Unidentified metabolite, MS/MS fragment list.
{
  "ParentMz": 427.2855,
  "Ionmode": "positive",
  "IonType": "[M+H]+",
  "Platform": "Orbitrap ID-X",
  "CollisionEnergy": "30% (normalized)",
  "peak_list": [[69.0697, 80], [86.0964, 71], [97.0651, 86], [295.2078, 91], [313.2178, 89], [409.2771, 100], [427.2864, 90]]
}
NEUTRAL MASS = 426.2770
FRAGMENTS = 409.2771 C27H37O3+; 313.2178 C21H29O2+; 295.2078 C21H27O+; 97.0651 C6H9O+; 69.0697 C5H9+
FORMULA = C27H38O4
RDBE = 9
CLASS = Prenol lipids
GROUPS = ketone; steroid-type tetracycle
SMILES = CC1CCC2(OC1)OC1CC3C4CCC5=CC(=O)CCC5(C)C4CC(=O)C3(C)C1C2C
NAME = (25R)-Spirost-4-ene-3,12-dione
